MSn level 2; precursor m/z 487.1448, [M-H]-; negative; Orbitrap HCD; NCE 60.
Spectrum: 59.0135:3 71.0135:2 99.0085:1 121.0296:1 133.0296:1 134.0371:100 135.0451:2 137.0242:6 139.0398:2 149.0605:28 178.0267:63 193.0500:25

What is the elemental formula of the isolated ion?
C21H27O13-
Fragment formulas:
193.0500 C10H9O4-, 178.0267 C9H6O4-, 149.0605 C9H9O2-, 137.0242 C7H5O3-, 134.0371 C8H6O2-
State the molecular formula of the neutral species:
C21H28O13
Which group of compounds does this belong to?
Organic oxygen compounds > Organooxygen compounds > Carbohydrates and carbohydrate conjugates
Please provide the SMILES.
COc1cc(C=CC(=O)O)ccc1OC1OC(CO)C(O)C(O)C1OC1OCC(O)(CO)C1O
